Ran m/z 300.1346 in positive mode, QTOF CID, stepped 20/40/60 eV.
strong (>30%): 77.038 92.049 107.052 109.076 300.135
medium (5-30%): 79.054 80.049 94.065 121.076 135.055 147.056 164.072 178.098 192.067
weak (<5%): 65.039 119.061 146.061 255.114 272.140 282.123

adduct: [M+H]+
formula: C16H17N3O3
smiles: n1cccc(CNC(=O)CNC(=O)COc2ccccc2)c1
name: 2-phenoxy-N-({[(pyridin-3-yl)methyl]carbamoyl}methyl)acetamide
